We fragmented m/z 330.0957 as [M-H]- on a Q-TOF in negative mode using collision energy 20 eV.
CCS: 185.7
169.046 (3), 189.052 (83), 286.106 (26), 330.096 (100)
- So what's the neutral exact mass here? 331.1020
- Possible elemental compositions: C8H16F3N7O2S (-2.6 ppm), C18H15F2NO3 (+2.9 ppm), C14H22NO4PS (+6.8 ppm), C13H14ClN9 (-9.3 ppm); 63 CHNOPSFCl formulas within 10 ppm
- Molecular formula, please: C18H15F2NO3
- Give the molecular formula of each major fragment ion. 286.106 C17H14F2NO-; 189.052 C12H7F2-; 169.046 C12H6F-
- Tentative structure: c1cc(-c2ccc(C(=O)N3CCC(C(=O)O)C3)c(F)c2)ccc1F
